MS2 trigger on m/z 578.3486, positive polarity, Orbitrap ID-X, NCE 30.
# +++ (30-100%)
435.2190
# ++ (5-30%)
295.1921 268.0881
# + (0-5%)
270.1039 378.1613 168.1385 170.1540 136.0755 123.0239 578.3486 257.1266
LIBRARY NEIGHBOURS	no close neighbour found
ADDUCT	[M+H]+
FORMULA	C33H44FN5O3
NAME	Belizatinib
SMILES	CC(C)NC(=O)C1CCC(n2c(NC(=O)c3ccc(F)cc3)nc3ccc(CN4CCC(C(C)(C)O)CC4)cc32)CC1
